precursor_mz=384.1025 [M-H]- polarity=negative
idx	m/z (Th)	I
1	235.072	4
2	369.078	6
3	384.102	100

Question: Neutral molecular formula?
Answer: C19H19N3O4S
Question: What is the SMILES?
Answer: COc1cc(C(=O)Nc2nnc(Cc3ccccc3)s2)cc(OC)c1OC
Question: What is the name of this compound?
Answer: N-(5-benzyl-1,3,4-thiadiazol-2-yl)-3,4,5-trimethoxybenzamide
Question: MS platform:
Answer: Orbitrap ID-X
Question: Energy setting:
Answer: NCE 20
